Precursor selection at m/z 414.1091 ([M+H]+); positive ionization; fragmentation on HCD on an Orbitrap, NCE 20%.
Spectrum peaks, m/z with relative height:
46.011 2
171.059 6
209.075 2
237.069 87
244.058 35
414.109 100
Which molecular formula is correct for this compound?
C18H18F3N3O3S
Write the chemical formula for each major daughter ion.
244.058 C11H9F3NO2+, 237.069 C11H13N2O2S+, 171.059 C7H11N2OS+
Unsaturation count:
10
Best-matching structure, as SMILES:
CC(C)c1cc(=O)n2c(n1)SCC2CC(=O)Nc1ccc(OC(F)(F)F)cc1
